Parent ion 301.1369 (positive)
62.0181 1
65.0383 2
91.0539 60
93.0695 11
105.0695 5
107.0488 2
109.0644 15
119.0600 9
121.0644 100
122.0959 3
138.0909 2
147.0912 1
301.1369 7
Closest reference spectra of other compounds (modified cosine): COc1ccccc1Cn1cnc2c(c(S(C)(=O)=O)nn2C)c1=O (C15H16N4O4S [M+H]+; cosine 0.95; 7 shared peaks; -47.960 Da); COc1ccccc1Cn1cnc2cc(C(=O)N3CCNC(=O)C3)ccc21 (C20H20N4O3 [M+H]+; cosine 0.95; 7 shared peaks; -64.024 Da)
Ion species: [M+H]+
Candidate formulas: C17H20N2OS (0.0 ppm), C14H18F2N2O3 (+3.6 ppm), C14H21FN2O2S (-3.8 ppm), C12H15F3N6 (-4.7 ppm); 15 CHNOPSFCl formulas within 5 ppm
What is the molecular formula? C17H20N2OS
Label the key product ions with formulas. 121.0644 C8H9O+; 109.0644 C7H9O+; 105.0695 C8H9+; 93.0695 C7H9+; 91.0539 C7H7+
2D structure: COc1ccccc1CNC(=S)NCCc1ccccc1
MS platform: Orbitrap ID-X
Energy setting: NCE 20/30/60 merged
